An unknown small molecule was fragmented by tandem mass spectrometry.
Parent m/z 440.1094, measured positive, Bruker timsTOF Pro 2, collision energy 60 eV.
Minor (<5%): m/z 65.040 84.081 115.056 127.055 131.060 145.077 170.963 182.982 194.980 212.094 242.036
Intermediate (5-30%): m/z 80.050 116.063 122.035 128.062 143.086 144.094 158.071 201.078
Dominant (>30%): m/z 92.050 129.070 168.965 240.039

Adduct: [M+H]+
Neutral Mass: 439.1008
Precursor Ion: C21H23BrN5O+
Fragments: 240.039 C11H15BrN+, 201.078 C10H9N4O+, 168.965 C7H6Br+, 129.070 C10H9+, 92.050 C6H6N+
Formula: C21H22BrN5O
Rdbe: 13
Name: 4-(2-bromophenyl)-N-{1-[(pyridin-4-yl)methyl]-1H-pyrazol-3-yl}piperidine-1-carboxamide
Smiles: O=C(Nc1ccn(Cc2ccncc2)n1)N1CCC(c2ccccc2Br)CC1
